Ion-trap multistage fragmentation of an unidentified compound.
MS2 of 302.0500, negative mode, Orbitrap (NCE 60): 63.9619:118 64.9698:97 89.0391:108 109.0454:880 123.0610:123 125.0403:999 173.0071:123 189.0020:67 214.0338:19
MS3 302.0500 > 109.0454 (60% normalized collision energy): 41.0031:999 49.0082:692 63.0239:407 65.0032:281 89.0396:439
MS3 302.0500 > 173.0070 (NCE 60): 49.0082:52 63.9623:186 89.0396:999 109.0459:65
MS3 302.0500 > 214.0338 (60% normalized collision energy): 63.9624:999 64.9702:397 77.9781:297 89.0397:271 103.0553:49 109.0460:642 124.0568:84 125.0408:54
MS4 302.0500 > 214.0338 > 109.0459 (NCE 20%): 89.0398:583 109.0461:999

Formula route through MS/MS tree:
C12H13FNO5S- -(C5H7NO5S)-> C7H6F-
1. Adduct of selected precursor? [M-H]-
2. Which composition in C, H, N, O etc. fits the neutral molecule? C12H14FNO5S
3. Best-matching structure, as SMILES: Cc1cc(F)cc(S(=O)(=O)N2CCOCC2C(=O)O)c1
